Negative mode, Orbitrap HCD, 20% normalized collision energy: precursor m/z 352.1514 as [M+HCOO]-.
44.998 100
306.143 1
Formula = C15H21N3O4
Precursor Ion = C16H22N3O6-
Smiles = c1(OCC(N)=O)ccc(C(=O)N2CC(O)C(N(C)C)C2)cc1
